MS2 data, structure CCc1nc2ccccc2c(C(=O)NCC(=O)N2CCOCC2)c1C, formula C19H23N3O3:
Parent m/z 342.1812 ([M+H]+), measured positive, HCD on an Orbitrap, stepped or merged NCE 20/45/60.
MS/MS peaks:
69.0334:10[C4H5O+] 143.0855:2 155.0728:4[C11H9N+] 168.0809:2[C12H10N+] 170.0965:28[C12H12N+] 171.1043:35[C12H13N+] 186.0912:7[C12H12NO+] 198.0914:100[C13H12NO+] 227.1182:98[C14H15N2O+] 255.1122:9[C15H15N2O2+] 342.1805:39[C19H24N3O3+]
